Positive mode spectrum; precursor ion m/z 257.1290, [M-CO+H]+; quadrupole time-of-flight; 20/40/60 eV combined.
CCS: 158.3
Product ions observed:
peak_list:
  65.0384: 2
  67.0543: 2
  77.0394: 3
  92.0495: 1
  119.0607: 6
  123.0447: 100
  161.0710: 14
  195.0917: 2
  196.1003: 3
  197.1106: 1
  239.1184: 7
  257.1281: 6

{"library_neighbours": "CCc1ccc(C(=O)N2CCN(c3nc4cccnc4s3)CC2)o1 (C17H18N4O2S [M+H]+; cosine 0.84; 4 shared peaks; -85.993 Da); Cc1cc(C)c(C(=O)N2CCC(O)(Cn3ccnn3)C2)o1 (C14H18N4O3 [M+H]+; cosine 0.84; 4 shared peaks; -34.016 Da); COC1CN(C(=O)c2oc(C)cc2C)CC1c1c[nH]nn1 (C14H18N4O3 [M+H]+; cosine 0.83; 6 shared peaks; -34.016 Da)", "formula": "C16H16N2O3", "fragments": "239.1184 C15H15N2O+; 161.0710 C9H9N2O+; 123.0447 C7H7O2+", "name": "4-(3,5-dimethylfuran-2-carbonyl)-3-methyl-1,2,3,4-tetrahydroquinoxalin-2-one", "smiles": "Cc1cc(C)c(C(=O)N2c3ccccc3NC(=O)C2C)o1"}
